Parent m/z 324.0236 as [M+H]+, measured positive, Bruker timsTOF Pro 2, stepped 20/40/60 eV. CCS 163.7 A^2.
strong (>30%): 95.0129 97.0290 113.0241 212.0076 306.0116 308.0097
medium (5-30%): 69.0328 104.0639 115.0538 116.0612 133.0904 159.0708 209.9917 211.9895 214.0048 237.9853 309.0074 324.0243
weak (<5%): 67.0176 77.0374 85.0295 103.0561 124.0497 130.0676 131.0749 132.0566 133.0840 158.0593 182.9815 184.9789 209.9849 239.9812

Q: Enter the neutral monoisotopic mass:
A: 323.0157
Q: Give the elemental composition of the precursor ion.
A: C14H15BrNO3+
Q: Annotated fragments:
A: 306.0116 C14H13BrNO2+, 113.0241 C5H5O3+, 97.0290 C5H5O2+
Q: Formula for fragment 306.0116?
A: C14H13BrNO2+
Q: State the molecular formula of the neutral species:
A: C14H14BrNO3
Q: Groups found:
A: carboxylic acid, amide, benzene ring, aryl bromide
Q: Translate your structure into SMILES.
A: O=C(O)C1(C(=O)N2CCc3c(Br)cccc3C2)CC1
